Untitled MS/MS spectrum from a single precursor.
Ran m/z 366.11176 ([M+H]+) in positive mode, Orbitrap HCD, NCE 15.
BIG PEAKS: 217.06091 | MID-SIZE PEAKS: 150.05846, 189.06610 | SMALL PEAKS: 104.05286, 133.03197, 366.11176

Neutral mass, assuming [M+H]+: 366.11176 - 1.0073 = 365.1045 Da.
Of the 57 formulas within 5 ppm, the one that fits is C16H19N3O5S (-0.2 ppm, RDBE 9).
Given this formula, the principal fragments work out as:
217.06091 C11H9N2O3+, loss of C5H11NO2S
189.06610 C10H9N2O2+, loss of C6H11NO3S
150.05846 C5H12NO2S+, loss of C11H8N2O3
Class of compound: Organic acids and derivatives / Carboxylic acids and derivatives
Here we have EiM07-17664, C16H19N3O5S, whose SMILES is CSCCC(NC(=O)C(C)n1c(=O)[nH]c2ccccc2c1=O)C(=O)O.
